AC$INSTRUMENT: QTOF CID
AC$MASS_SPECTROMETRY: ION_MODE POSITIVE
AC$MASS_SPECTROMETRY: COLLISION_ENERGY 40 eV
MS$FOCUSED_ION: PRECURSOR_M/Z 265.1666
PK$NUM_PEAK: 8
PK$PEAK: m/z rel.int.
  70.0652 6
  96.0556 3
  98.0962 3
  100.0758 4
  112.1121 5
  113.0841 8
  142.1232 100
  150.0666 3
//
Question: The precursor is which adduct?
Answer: [M+H]+
Question: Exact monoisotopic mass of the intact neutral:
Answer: 264.1586
Question: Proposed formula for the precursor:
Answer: C13H21N4O2+
Question: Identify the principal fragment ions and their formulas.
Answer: 142.1232 C8H16NO+; 112.1121 C7H14N+; 100.0758 C5H10NO+; 98.0962 C6H12N+; 70.0652 C4H8N+
Question: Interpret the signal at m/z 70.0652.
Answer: C4H8N+
Question: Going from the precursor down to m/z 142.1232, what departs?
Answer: C5H5N3O
Question: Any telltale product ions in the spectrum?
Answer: 100.0758 = methylene-morpholinium
Question: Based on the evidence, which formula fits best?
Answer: C13H20N4O2
Question: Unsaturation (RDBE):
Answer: 6
Question: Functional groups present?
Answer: amide; tertiary amine; morpholine; pyrimidine
Question: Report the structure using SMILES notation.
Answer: CCC1CN(C(C)C(=O)Nc2ncccn2)CCO1
